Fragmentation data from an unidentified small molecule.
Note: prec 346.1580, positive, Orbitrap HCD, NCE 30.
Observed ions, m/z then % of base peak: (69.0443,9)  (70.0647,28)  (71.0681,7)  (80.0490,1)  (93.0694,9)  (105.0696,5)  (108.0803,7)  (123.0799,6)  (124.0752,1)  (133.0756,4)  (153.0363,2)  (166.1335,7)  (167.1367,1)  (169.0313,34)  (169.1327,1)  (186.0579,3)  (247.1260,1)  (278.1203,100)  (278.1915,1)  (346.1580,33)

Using [M+H]+, the arithmetic 346.1580 - 1.0073 gives 345.1507 Da for M.
Elemental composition C18H23N3O2S (-1.1 ppm, RDBE 9), picked from 27 formulas within 5 ppm.
Identify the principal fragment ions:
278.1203 C15H20NO2S+, loss of C3H4N2
169.0313 C8H9O2S+, loss of C10H15N3
133.0756 C8H9N2+, loss of C10H15NO2S
108.0803 C7H10N+, loss of C11H14N2O2S
105.0696 C8H9+, loss of C10H15N3O2S
93.0694 C7H9+, loss of C11H15N3O2S
70.0647 C4H8N+, loss of C14H16N2O2S; pyrrolinium (proline/pyrrolidine immonium)
69.0443 C3H5N2+, loss of C15H19NO2S
Observed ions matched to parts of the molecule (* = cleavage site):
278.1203 *C1CC2CCC(C1)N2S(=O)(=O)c1ccc(C)cc1C
169.0313 *S(=O)(=O)c1ccc(C)cc1C
108.0803 *C1CC2CCC(C1)N2*
105.0696 *c1ccc(C)cc1C
Our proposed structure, Cc1ccc(S(=O)(=O)N2C3CCC2CC(n2ccnc2)C3)c(C)c1, matches the formula C18H23N3O2S.
